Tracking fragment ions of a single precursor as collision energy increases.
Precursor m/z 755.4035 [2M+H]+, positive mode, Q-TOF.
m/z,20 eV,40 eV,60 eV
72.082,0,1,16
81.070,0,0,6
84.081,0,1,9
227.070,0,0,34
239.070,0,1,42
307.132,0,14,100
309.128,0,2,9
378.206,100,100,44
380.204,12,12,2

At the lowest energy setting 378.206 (C19H29ClN5O+) is the base peak; at the highest, 307.132 (C15H20ClN4O+) is.
Best-fit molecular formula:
C19H28ClN5O
Candidate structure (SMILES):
CC1(N2CCCC2)CCN(C(=O)c2nc(N3CCCC3)ncc2Cl)CC1
